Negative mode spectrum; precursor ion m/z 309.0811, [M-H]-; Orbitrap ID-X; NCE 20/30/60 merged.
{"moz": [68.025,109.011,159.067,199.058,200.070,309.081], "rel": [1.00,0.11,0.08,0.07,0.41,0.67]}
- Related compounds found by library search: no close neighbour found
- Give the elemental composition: C16H14N4OS
- Putative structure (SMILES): n1cn(NC(=O)C(Sc2ccccc2)c2ccccc2)cn1
